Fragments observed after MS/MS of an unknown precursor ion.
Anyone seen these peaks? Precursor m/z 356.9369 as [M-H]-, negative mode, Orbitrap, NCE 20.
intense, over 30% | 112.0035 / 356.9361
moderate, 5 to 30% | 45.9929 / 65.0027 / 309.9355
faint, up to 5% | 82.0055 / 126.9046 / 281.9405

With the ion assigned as [M-H]-, the free molecule has mass 356.9369 + 1.0073 = 357.9442.
The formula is C11H7IN2O4 (-2.5 ppm, RDBE 9).
Consistent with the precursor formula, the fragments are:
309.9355 C11H5INO2-, loss of HNO2
112.0035 C4H2NO3-, loss of C7H4INO
82.0055 C4H2O2-, loss of C7H4IN2O2
65.0027 C4HO-, loss of C7H5IN2O3
45.9929 NO2-, loss of C11H6INO2
Fragment-to-structure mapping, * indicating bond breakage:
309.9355 *c1ccc(C(=O)Nc2ccc(I)cc2)o1
112.0035 *c1ccc([N+](=O)[O-])o1
65.0027 *c1ccc(*)o1
Solution: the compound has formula C11H7IN2O4 and SMILES O=C(Nc1ccc(I)cc1)c1ccc([N+](=O)[O-])o1.
